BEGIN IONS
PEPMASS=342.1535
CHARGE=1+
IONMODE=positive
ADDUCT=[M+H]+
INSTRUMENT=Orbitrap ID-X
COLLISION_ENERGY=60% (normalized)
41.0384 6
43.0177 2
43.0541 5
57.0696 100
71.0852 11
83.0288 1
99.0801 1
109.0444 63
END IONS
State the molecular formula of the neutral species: C17H24FNO3S. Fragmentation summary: 109.0444 C7H6F+; 71.0852 C5H11+; 57.0696 C4H9+; 43.0541 C3H7+; 41.0384 C3H5+. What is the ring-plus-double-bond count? 6. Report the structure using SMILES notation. CC(C)(C)CC(=O)N(Cc1ccccc1F)C1CCS(=O)(=O)C1.
